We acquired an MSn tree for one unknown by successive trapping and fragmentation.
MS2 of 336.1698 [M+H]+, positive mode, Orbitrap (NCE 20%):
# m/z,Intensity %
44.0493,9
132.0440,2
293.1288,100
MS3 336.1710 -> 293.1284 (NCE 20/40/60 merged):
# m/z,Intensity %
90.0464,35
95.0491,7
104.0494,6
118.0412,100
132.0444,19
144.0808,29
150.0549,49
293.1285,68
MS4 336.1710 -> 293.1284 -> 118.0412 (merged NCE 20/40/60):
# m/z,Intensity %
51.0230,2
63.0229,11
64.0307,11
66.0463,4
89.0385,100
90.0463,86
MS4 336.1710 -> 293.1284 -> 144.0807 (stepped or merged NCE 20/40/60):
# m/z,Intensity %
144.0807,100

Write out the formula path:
C20H22N3O2+ -(C2H5N)-> C18H17N2O2+ -(C10H11N2O)-> C8H6O+
C20H22N3O2+ -(C2H5N)-> C18H17N2O2+ -(C8H7NO2)-> C10H10N+
Formula: C20H21N3O2
Class: Indoles and derivatives / N-alkylindoles
Smiles: CN1CCc2c(c3ccccc3n2Cc2ccc(C(=O)NO)cc2)C1
Name: Tubastatin A
